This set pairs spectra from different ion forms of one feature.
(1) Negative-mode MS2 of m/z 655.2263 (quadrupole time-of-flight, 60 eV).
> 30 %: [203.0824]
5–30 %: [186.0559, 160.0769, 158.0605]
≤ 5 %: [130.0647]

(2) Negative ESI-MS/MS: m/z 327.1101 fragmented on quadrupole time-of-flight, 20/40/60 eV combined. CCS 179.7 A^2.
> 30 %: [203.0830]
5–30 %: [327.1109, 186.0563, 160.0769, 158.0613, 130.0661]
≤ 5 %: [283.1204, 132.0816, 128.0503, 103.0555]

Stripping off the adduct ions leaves 328.1168 from 655.2263 as [2M-H]-; 328.1174 from 327.1101 as [M-H]-.
Assigned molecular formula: C16H16N4O4
Product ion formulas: from the [M-H]- precursor, 203.0830 C11H11N2O2-; 186.0563 C11H8NO2-; 160.0769 C10H10NO-; 158.0613 C10H8NO-; 130.0661 C9H8N-
What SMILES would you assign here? CN1C(=O)CC(C(=O)Nc2ccn(CC(=O)O)n2)c2ccccc21
